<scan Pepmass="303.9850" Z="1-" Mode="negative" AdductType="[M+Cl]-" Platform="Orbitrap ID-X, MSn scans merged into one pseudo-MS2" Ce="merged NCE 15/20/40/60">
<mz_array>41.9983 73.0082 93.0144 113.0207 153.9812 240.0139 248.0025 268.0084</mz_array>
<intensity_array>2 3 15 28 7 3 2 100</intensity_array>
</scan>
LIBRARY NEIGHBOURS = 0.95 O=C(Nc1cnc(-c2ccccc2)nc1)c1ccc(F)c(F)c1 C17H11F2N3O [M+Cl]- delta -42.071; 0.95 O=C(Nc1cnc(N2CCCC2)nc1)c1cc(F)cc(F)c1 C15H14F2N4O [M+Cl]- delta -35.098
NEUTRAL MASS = 269.0167
CANDIDATE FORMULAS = C7H7N7OS2 (+0.9 ppm), C10H6F2N3O2P (-3.6 ppm), C5H11Cl2F2N3O3 (+3.9 ppm), C11H6ClF2N3O (-4.3 ppm); 16 CHNOPSFCl formulas within 5 ppm
FORMULA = C11H6ClF2N3O
SMILES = O=C(Nc1cnc(Cl)nc1)c1ccc(F)c(F)c1
